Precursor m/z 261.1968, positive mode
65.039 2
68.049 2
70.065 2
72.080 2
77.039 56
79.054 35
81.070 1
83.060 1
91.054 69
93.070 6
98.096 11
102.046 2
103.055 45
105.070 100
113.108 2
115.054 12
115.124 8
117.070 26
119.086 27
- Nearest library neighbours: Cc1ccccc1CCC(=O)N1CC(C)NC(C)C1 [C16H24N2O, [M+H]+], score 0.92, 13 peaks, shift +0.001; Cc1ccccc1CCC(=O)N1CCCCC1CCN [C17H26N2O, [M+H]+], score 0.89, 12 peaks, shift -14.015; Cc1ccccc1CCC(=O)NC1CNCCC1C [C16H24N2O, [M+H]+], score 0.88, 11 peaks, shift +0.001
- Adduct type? [M+H]+
- Candidate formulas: C16H24N2O (+2.5 ppm), C15H29ClO (-4.5 ppm), C9H21FN8 (+8.5 ppm); 5 CHNOPSFCl formulas within 10 ppm
- Elemental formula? C16H24N2O
- Formula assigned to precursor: C16H25N2O+
- Please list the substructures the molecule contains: amide, secondary amine, benzene ring, piperazine
- Connectivity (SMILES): Cc1cccc(CCC(=O)N2CC(C)NC(C)C2)c1
- Instrument: Bruker timsTOF Pro 2
- CE: 60 eV
- Collision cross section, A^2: 159.2
